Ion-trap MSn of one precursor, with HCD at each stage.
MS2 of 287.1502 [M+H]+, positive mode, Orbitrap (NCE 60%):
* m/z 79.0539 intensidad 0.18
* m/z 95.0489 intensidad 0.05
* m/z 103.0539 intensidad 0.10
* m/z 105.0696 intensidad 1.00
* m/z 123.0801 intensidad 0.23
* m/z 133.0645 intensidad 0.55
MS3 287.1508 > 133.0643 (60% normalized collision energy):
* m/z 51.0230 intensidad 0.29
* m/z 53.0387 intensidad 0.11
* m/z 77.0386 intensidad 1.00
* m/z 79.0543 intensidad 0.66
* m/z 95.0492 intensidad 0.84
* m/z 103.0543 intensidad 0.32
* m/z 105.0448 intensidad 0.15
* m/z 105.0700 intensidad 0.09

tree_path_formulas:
C15H19N4O2+ -(C6H10N4O)-> C9H9O+
What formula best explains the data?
C15H18N4O2
Resolved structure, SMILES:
Cc1ccc(C)c(C(=O)N2CC(n3cc(CO)nn3)C2)c1
